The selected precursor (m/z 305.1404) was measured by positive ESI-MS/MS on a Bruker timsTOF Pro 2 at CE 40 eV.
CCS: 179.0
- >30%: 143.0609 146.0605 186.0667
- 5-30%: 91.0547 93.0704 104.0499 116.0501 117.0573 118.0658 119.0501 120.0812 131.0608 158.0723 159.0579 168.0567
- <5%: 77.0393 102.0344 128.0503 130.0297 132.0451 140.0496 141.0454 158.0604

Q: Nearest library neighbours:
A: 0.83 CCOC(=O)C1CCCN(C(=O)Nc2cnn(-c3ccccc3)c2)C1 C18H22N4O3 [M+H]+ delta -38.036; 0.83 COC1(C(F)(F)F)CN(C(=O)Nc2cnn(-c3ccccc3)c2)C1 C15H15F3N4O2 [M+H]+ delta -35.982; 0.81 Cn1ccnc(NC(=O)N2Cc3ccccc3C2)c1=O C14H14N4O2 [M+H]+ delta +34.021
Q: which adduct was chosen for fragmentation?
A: [M+H]+
Q: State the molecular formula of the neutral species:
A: C18H16N4O
Q: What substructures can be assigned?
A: urea, benzene ring, pyrazole
Q: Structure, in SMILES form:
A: O=C(Nc1cnn(-c2ccccc2)c1)N1Cc2ccccc2C1
